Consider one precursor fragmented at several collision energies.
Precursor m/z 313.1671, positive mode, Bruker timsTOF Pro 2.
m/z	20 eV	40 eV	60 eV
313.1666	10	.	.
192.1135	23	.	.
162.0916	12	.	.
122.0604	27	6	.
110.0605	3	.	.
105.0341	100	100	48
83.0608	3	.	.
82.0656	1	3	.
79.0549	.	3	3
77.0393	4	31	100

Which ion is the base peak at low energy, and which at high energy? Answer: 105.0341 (C7H5O+) and 77.0393 (C6H5+), respectively.
ADDUCT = [M+H]+
FRAGMENTS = 192.1135 C10H14N3O+, 162.0916 C10H12NO+, 122.0604 C7H8NO+, 105.0341 C7H5O+, 77.0393 C6H5+
FORMULA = C17H20N4O2
SMILES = c1ccc(C(=O)NC(C)(C)c2noc(CCCCC#N)n2)cc1
NAME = N-{2-[5-(4-cyanobutyl)-1,2,4-oxadiazol-3-yl]propan-2-yl}benzamide
